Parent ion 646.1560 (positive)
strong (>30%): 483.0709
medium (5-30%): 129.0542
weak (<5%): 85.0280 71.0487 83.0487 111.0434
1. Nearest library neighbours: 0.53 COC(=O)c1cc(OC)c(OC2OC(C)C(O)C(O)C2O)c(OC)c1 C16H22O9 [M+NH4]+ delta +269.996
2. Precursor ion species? [M+NH4]+
3. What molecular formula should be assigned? C33H24O13
4. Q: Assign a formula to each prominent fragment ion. 483.0709 C27H15O9+, 129.0542 C6H9O3+, 85.0280 C4H5O2+
5. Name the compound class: Coumarins and derivatives / Coumarin glycosides
6. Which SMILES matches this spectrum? CC1OC(Oc2ccc3ccc(=O)oc3c2-c2c(O)ccc3cc(Oc4ccc5ccc(=O)oc5c4)c(=O)oc23)C(O)C(O)C1O
7. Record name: Edgeworoside A
8. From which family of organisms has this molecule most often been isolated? Thymelaeaceae
9. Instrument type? Orbitrap ID-X
10. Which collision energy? NCE 20%
